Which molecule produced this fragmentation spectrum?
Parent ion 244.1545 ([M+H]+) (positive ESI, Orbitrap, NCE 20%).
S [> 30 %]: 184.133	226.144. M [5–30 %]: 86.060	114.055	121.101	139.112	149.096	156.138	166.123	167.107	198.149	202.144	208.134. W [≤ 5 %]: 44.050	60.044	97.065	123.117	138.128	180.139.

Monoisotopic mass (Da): 243.1471. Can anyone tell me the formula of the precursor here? C12H22NO4+. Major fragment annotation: 226.144 C12H20NO3+, 184.133 C10H18NO2+, 114.055 C5H8NO2+. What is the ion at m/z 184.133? C10H18NO2+. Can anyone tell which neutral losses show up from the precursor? H2O (water) to 226.144. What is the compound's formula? C12H21NO4. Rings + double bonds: 3. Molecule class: Fatty Acyls / Fatty acids and conjugates. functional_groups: carboxylic acid; amide; ketone. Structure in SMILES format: CC(=O)NC(C)C(=O)CCCCC(C)C(=O)O.
